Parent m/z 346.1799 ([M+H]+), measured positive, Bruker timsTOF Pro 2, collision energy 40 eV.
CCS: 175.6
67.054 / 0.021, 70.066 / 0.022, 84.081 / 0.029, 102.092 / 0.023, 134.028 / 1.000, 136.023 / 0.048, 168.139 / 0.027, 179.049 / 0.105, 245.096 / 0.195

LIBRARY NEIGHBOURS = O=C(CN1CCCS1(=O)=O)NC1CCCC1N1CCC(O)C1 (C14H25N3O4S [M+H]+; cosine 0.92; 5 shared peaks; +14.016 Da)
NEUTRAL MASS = 345.1722
FORMULA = C15H27N3O4S
PRECURSOR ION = C15H28N3O4S+
FRAGMENTS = 245.096 C10H17N2O3S+, 134.028 C4H8NO2S+
SMILES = COC1CCN(C2CCCC2NC(=O)CN2CCCS2(=O)=O)C1
